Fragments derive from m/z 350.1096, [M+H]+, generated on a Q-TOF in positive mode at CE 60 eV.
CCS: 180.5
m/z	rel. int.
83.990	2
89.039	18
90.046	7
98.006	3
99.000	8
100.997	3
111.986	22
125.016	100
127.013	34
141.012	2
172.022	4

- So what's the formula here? C17H20ClN3OS
- Structure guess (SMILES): NCc1nc(C(=O)N(Cc2ccccc2Cl)C2CCCC2)cs1
